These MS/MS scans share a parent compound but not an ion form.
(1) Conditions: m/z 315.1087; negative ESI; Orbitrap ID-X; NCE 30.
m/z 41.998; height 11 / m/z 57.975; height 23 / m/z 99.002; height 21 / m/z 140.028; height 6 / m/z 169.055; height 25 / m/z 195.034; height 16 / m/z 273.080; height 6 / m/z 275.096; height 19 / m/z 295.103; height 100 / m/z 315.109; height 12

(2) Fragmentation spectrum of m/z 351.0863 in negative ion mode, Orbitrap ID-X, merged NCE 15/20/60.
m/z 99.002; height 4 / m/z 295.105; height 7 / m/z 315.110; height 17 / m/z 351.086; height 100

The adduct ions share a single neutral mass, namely 316.1160 from 315.1087 as [M-H]-, 316.1169 from 351.0863 as [M+Cl]-.
What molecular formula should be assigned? C13H18F2N4OS. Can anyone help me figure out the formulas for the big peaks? from the [M+Cl]- precursor, 315.110 C13H17F2N4OS-, 295.105 C13H16FN4OS-. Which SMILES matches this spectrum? Cc1nnc(N2CC(NC(=O)C3CCC(F)(F)CC3)C2)s1.
